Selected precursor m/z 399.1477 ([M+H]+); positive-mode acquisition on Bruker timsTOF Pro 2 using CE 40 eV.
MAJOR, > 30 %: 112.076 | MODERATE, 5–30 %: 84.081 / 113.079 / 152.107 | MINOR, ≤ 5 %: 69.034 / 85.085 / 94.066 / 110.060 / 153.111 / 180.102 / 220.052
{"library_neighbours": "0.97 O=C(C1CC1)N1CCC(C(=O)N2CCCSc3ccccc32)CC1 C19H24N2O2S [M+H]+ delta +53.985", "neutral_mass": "398.1397", "candidate_formulas": "C9H22ClF3N8O4 (-0.1 ppm), C16H26F3N2O2PS (-0.1 ppm), C22H23ClN2O3 (+1.8 ppm), C10H20ClF5N8O (+8.9 ppm); 149 CHNOPSFCl formulas within 10 ppm", "formula": "C22H23ClN2O3", "fragments": "152.107 C9H14NO+, 112.076 C6H10NO+, 84.081 C5H10N+", "name": "N-[2-(2-chlorophenoxy)phenyl]-1-cyclopropanecarbonylpiperidine-4-carboxamide", "smiles": "O=C(Nc1ccccc1Oc1ccccc1Cl)C1CCN(C(=O)C2CC2)CC1"}
